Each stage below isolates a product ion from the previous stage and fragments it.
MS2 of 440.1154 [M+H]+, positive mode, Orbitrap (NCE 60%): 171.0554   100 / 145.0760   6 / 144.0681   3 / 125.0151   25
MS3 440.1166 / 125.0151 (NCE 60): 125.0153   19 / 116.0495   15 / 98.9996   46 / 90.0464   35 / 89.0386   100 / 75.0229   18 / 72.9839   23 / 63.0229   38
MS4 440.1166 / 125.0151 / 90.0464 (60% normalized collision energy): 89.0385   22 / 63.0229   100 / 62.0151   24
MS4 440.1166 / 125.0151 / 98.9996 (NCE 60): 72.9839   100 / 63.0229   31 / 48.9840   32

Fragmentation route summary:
C26H19ClN3O2+, minus C19H13N3O2 gives C7H6Cl+, minus Cl gives C7H6+
C26H19ClN3O2+, minus C19H13N3O2 gives C7H6Cl+, minus C2H2 gives C5H4Cl+
- What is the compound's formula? C26H18ClN3O2
- Which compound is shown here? Entasobulin
- Write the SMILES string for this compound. O=C(Nc1ccc2ncccc2c1)C(=O)c1cn(Cc2ccc(Cl)cc2)c2ccccc12
